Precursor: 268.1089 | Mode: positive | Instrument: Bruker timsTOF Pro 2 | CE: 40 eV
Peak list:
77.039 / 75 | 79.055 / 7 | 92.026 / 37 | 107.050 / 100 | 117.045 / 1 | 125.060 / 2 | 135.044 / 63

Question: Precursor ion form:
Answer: [M+H]+
Question: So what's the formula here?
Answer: C15H13N3O2
Question: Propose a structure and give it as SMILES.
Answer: COc1cccc(-c2nc(-c3ncccc3C)no2)c1
